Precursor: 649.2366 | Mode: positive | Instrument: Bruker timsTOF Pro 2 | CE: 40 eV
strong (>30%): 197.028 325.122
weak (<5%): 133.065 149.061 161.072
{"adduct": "[2M+H]+", "formula": "C15H20N2O4S", "smiles": "CC1NC(=O)CCC1NS(=O)(=O)c1ccc2c(c1)CCCO2"}
